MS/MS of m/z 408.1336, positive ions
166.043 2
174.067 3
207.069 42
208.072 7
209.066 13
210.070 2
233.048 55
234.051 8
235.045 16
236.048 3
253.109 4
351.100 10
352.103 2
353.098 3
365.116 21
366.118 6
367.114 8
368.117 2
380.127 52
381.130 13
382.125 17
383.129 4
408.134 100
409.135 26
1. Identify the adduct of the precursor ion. [M+H]+
2. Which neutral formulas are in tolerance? C16H29Cl2F2NO2S (-0.2 ppm), C20H18ClN7O (+0.5 ppm), C16H26Cl2F3NO3 (+5.3 ppm); 161 CHNOPSFCl formulas within 10 ppm
3. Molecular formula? C20H18ClN7O
4. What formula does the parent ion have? C20H19ClN7O+
5. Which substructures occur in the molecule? amide; benzene ring; pyrazole; aryl chloride
6. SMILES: CCc1c(C(=O)Nc2cccc(-c3nnnn3C)c2)cnn1-c1cccc(Cl)c1
7. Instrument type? Bruker timsTOF Pro 2
8. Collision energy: 20 eV
9. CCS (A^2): 203.2
